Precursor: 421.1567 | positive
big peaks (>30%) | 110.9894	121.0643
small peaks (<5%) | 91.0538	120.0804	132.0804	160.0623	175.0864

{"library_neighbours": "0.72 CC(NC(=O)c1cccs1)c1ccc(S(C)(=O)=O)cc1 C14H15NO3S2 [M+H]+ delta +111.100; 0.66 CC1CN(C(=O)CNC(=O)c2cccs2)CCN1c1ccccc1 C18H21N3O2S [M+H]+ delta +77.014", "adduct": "[M+H]+", "formula": "C24H24N2O3S", "fragments": "175.0864 C10H11N2O+; 121.0643 C8H9O+; 110.9894 C5H3OS+", "groups": "amide, methoxy, benzene ring, thiophene", "smiles": "c1csc(C(=O)N2CCc3ccc(NC(=O)CCc4ccc(OC)cc4)cc3C2)c1", "instrument": "Orbitrap ID-X", "collision_energy": "NCE 60%"}
